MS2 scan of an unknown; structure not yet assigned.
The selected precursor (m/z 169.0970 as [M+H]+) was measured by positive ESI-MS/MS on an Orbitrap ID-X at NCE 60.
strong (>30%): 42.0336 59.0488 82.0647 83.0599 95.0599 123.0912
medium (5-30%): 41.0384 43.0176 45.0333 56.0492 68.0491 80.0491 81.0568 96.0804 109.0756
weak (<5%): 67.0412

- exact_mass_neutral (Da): 168.0899
- Which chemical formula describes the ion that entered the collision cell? C8H13N2O2+
- Base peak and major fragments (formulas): 123.0912 C7H11N2+, 109.0756 C6H9N2+, 95.0599 C5H7N2+, 83.0599 C4H7N2+, 59.0488 C3H7O+, 45.0333 C2H5O+, 43.0176 C2H3O+, 41.0384 C3H5+
- The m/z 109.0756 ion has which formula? C6H9N2+
- What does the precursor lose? CH2O2 (formic acid (or H2O + CO)) to 123.0912; C3H6O2 (C3H6O2 (methyl acetate or propionic acid)) to 95.0599
- Determine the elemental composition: C8H12N2O2
- Rings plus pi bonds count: 4
- Detected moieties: carboxylic acid; pyrazole
- Predicted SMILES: Cn1cc(C(C)(C)C(=O)O)cn1
